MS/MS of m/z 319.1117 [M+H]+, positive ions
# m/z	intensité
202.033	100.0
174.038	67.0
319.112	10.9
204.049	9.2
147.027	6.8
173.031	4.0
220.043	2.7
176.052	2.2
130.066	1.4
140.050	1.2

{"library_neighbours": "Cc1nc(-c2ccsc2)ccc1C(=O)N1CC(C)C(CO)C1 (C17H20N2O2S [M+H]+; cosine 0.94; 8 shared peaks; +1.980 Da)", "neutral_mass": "318.1038", "formula": "C16H18N2O3S", "fragments": "204.049 C11H10NOS+; 202.033 C11H8NOS+; 174.038 C10H8NS+; 173.031 C10H7NS+", "smiles": "Cc1nc(-c2ccsc2)ccc1C(=O)N1CC(O)CC1CO", "instrument": "Bruker timsTOF Pro 2", "collision_energy": "40 eV", "ccs": "176.7"}
